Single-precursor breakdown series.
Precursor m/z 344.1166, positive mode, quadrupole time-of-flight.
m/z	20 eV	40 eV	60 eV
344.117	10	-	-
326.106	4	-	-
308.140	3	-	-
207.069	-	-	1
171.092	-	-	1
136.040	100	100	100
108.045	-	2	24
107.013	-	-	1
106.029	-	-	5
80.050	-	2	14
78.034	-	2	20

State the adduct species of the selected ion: [M+H]+. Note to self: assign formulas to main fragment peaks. 136.040 C7H6NO2+; 108.045 C6H6NO+; 80.050 C5H6N+; 78.034 C5H4N+. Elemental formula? C18H18ClN3O2. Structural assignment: C1CN(C(=O)c2cccn(C)c2=O)c2cc(Cl)ccc2N1C1CC1. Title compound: 3-(7-chloro-4-cyclopropyl-1,2,3,4-tetrahydroquinoxaline-1-carbonyl)-1-methyl-1,2-dihydropyridin-2-one.
